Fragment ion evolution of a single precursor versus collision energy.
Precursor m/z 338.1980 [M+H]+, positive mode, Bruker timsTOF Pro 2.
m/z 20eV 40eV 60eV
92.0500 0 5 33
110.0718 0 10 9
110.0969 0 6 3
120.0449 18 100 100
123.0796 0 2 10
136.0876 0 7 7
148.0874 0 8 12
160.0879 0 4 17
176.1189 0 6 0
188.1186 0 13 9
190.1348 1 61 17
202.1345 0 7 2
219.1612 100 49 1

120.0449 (C7H6NO+) becomes the base peak at high energy, while 219.1612 (C12H19N4+) holds that role at low energy.
{"formula": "C19H23N5O", "smiles": "O=C(Cc1ccncc1)N1CC(c2nc(C3CC3)n[nH]2)C(C2CC2)C1", "name": "1-[(3R,4R)-3-cyclopropyl-4-(3-cyclopropyl-1H-1,2,4-triazol-5-yl)pyrrolidin-1-yl]-2-(pyridin-4-yl)ethan-1-one"}
